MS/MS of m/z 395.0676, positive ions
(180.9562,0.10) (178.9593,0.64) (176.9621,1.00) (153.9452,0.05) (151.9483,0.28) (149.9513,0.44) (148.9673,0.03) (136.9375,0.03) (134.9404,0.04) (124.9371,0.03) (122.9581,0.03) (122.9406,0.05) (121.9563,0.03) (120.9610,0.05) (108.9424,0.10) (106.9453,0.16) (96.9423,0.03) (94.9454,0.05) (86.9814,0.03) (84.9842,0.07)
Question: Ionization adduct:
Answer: [M+H]+
Question: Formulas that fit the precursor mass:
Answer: C17H16Cl2N4O3 (+1.0 ppm), C29H8F2 (+2.3 ppm), C13H9ClF2N10O (-3.6 ppm); 226 CHNOPSFCl formulas within 10 ppm
Question: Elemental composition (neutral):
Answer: C17H16Cl2N4O3
Question: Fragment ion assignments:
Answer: 176.9621 C5H3Cl2N2O+; 148.9673 C4H3Cl2N2+
Question: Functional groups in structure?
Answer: amide, nitrile, benzene ring, aryl chloride
Question: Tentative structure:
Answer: CCOc1ccc(N(CCC#N)C(=O)Cn2ncc(Cl)c(Cl)c2=O)cc1
Question: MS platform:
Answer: Bruker timsTOF Pro 2
Question: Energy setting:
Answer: 60 eV
Question: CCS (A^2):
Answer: 187.1
